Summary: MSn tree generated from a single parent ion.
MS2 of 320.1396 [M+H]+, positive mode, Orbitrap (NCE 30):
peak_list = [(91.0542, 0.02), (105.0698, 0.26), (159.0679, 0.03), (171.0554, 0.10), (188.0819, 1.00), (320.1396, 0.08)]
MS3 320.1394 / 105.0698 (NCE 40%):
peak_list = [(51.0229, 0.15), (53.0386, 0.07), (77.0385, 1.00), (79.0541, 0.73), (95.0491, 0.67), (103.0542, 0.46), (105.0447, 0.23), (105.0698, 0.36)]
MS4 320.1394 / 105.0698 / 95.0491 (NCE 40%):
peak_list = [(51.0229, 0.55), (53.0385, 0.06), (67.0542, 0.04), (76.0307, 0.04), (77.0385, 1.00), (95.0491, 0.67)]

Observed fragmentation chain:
C19H18N3O2+, minus C11H9N3O2 gives C8H9+
{"formula": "C19H17N3O2", "smiles": "O=C(CCc1ccccc1)NN=Cc1ccc2cccc(O)c2n1"}
